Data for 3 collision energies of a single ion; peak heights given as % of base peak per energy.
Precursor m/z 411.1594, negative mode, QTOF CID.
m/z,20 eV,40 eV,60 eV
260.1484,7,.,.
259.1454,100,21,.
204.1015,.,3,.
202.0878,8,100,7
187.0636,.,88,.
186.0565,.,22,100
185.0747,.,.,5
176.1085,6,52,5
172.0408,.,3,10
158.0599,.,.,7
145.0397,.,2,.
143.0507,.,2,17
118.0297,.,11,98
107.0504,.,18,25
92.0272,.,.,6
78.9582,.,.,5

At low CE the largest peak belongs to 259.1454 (C15H19N2O2-); by high CE, 186.0565 (C11H8NO2-) is largest.
- Ion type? [M+HCOO]-
- Annotate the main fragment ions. 259.1454 C15H19N2O2-; 202.0878 C12H12NO2-; 186.0565 C11H8NO2-; 176.1085 C11H14NO-; 143.0507 C10H7O-; 107.0504 C7H7O-
- What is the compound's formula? C18H26N2O4S
- Structure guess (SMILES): COc1ccc(C(NC(=O)N(CCS(C)(=O)=O)C2CC2)C2CC2)cc1
